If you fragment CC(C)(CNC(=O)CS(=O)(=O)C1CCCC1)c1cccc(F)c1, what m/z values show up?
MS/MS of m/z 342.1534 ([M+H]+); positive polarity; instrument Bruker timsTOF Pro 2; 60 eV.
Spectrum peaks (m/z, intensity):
m/z 72.0445 : 47 | 83.0293 : 63 | 103.0544 : 48 | 109.0449 : 1000 | 123.0606 : 48
Collision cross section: 179.8
